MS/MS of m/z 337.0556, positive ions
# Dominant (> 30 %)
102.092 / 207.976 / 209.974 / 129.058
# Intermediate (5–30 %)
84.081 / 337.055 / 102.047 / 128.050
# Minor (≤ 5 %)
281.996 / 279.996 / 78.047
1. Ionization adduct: [M+H]+
2. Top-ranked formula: C15H17BrN2O2
3. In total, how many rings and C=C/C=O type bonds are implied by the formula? 8
4. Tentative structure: O=C(Cc1c[nH]c2cccc(Br)c12)N(CCO)C1CC1
5. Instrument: Bruker timsTOF Pro 2
6. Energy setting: 20/40/60 eV combined
7. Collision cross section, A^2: 164.0
